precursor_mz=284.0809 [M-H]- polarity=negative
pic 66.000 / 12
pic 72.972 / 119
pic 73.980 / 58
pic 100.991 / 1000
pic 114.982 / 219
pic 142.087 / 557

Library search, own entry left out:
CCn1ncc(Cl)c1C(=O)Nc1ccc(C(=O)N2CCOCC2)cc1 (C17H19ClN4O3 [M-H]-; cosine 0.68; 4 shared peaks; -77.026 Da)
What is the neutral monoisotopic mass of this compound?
285.0880
Which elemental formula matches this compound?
C12H16ClN3O3
Composition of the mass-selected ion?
C12H15ClN3O3-
Equivalents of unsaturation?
6
What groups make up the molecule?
carboxylic acid; amide; pyrrolidine; pyrazole; aryl chloride
Resolved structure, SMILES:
C1CN(C(=O)Cn2cc(Cl)cn2)C(C(=O)O)C1(C)C
MS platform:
Bruker timsTOF Pro 2
Which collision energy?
60 eV
Collision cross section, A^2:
165.0
